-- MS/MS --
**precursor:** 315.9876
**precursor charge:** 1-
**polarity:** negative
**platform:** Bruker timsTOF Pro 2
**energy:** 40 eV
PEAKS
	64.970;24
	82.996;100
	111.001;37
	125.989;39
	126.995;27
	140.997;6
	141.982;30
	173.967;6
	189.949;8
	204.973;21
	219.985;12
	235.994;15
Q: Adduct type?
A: [M-H]-
Q: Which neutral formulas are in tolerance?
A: C12H12ClNO3S2 (+0.5 ppm), C12H7Cl2F2N3O (+4.6 ppm), C12H6F3NO4S (-6.6 ppm), C11H4F4N3O2P (-9.0 ppm); 72 CHNOPSFCl formulas within 10 ppm
Q: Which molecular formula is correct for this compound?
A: C12H12ClNO3S2
Q: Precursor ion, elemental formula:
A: C12H11ClNO3S2-
Q: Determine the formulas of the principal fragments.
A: 204.973 C7H6ClO3S-, 189.949 C6H3ClO3S-, 173.967 C5H4NO2S2-, 126.995 C6H4ClO-, 111.001 C6H4Cl-, 82.996 C4H3S-, 64.970 HO2S-
Q: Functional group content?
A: methoxy; sulfonamide; benzene ring; thiophene; aryl chloride
Q: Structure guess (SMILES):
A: COc1cc(S(=O)(=O)NCc2cccs2)ccc1Cl
Q: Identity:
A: 4-chloro-3-methoxy-N-[(thiophen-2-yl)methyl]benzene-1-sulfonamide
